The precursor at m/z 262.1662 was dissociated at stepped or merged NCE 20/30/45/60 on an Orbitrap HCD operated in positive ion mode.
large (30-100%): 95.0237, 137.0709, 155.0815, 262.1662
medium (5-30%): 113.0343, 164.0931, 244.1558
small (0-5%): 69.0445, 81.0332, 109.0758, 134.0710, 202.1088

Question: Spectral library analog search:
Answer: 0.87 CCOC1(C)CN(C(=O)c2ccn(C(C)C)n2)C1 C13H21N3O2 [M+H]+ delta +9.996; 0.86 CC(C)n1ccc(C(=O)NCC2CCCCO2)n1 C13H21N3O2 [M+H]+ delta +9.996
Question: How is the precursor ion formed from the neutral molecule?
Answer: [M+H]+
Question: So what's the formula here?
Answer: C13H19N5O
Question: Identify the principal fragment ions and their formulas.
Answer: 244.1558 C13H18N5+; 202.1088 C10H12N5+; 164.0931 C7H10N5+; 137.0709 C7H9N2O+; 95.0237 C4H3N2O+
Question: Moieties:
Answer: amide, pyrazole
Question: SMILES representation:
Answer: CC(C)n1ccc(C(=O)Nc2cn(C)nc2CC)n1
